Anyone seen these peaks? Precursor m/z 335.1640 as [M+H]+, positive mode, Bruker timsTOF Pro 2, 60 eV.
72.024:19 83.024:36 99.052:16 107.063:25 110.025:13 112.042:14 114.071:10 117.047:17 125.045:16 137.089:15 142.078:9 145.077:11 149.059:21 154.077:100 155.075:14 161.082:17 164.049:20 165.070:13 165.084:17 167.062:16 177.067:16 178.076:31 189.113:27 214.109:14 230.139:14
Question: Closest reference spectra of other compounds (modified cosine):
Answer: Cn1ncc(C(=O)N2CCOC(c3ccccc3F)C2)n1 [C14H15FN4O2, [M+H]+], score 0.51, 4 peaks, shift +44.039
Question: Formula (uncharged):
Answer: C15H19FN6O2
Question: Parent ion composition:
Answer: C15H20FN6O2+
Question: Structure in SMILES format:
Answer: CCc1ncnc(N2CCC(NC(C)=O)(c3nc(C)no3)C2)c1F
Question: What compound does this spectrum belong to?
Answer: N-[1-(6-ethyl-5-fluoropyrimidin-4-yl)-3-(3-methyl-1,2,4-oxadiazol-5-yl)pyrrolidin-3-yl]acetamide
